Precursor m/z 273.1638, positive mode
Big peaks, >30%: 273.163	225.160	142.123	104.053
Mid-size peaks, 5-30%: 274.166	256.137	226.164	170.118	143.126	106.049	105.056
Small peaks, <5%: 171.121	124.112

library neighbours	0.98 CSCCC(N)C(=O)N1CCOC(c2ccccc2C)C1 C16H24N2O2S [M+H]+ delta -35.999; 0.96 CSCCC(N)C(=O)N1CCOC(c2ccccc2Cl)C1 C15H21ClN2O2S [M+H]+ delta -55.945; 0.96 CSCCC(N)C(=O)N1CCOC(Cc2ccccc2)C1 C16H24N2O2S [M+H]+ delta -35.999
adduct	[M+H]+
formula	C13H24N2O2S
neutral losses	H3N (ammonia) to 256.137; CH4S (methanethiol) to 225.160
rdbe	3
name	(2S)-2-amino-4-(methylsulfanyl)-1-{6-oxa-9-azaspiro[4.5]decan-9-yl}butan-1-one
smiles	C1COC2(CCCC2)CN1C(=O)C(N)CCSC
instrument	Bruker timsTOF Pro 2
collision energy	20 eV
ccs	167.9
